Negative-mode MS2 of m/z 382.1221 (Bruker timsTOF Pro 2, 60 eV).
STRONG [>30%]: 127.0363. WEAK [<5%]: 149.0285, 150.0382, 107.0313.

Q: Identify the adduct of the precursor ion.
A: [M+HCOO]-
Q: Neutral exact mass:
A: 337.1238
Q: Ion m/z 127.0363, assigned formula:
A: C7H5F2-
Q: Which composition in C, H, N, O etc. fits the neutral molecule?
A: C16H17F2N3O3
Q: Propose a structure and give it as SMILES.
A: Cc1noc(C2OCCC2CNC(=O)Cc2cccc(F)c2F)n1
